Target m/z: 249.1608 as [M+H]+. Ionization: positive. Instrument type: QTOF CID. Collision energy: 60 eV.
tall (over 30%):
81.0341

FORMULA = C14H20N2O2
SMILES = O=C(C1CC1)N1CCCN(Cc2ccco2)CC1
